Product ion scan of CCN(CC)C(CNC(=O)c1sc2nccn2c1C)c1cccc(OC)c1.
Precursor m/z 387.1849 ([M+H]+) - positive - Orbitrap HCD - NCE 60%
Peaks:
Weak: 67.018 / 74.096 / 139.032
Medium: 93.044 / 137.017
Strong: 165.012
